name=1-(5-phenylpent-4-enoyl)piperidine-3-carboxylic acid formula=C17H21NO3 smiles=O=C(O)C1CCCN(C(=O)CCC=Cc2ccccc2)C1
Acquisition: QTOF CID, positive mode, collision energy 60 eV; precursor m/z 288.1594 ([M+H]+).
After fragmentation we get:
strong, over 30%: 84.0818 [C5H10N+],91.0549 [C7H7+],115.0550 [C9H7+],117.0701 [C9H9+] | medium, 5 to 30%: 112.0773 [C6H10NO+] | weak, up to 5%: 67.0552 [C5H7+],128.0621,131.0865 [C10H11+]
CCS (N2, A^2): 166.1
